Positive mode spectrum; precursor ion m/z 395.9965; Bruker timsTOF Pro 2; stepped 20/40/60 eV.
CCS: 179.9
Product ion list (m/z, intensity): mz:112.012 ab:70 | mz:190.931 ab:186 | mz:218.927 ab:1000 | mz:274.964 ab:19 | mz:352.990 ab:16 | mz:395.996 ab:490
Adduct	[M+H]+
Formula	C16H9BrF3N3O
Smiles	O=C(Nc1cnn(-c2ccccc2F)c1)c1cc(F)c(F)cc1Br
